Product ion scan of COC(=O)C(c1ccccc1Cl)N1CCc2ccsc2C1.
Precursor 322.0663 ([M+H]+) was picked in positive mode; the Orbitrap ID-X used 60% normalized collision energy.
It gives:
m/z          intensity
45.0333      11
91.0540      5
105.0333     4
109.0646     2
125.0151     34
152.0262     25
154.0420     3
155.0259     100
183.0210     10
184.0527     7
